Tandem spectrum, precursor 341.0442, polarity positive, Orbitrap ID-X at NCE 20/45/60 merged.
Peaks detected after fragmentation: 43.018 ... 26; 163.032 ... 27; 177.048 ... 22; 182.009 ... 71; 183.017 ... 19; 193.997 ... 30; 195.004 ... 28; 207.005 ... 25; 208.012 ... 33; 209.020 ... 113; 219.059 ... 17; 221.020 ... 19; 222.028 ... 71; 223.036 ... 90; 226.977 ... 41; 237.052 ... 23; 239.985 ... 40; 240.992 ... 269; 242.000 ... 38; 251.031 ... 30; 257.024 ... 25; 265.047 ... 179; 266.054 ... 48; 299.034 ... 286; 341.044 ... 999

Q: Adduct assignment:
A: [M+H]+
Q: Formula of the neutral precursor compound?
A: C14H16N2O2S3
Q: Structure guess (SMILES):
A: CC(=O)CSc1nc(SCC(C)=O)c2c(C)c(C)sc2n1
